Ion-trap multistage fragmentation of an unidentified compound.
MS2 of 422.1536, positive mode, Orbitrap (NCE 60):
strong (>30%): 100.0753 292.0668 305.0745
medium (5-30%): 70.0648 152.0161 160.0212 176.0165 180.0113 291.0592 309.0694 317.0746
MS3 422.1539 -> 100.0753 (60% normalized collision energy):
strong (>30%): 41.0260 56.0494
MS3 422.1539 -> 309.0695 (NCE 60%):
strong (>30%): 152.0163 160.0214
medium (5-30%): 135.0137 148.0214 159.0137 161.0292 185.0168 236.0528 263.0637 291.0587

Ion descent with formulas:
C23H24N3O3S+ -(C18H14N2O2S)-> C5H10NO+
C23H24N3O3S+ -(C6H11NO)-> C17H13N2O2S+
Adduct	[M+H]+
Formula	C23H23N3O3S
Smiles	C(Cc1ccc2oc(-c3cc4sccc4cn3)cc(=NO)c2c1)CN1CCOCC1
Name	Foliglurax
